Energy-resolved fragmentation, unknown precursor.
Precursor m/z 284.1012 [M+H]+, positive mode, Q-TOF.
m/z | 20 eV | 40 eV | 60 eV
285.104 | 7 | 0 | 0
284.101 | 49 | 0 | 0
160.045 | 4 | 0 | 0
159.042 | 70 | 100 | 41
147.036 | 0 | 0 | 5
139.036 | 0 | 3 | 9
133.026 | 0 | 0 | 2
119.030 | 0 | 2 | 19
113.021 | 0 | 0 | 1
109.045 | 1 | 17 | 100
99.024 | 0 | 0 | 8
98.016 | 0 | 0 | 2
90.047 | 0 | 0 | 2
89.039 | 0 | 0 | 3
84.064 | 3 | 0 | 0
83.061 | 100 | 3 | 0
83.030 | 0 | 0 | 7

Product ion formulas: 159.042 C8H6F3+, 83.061 C4H7N2+. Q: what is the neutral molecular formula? C13H12F3N3O. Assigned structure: FC(F)(F)c1cccc(CNc2nc(C3CC3)no2)c1.
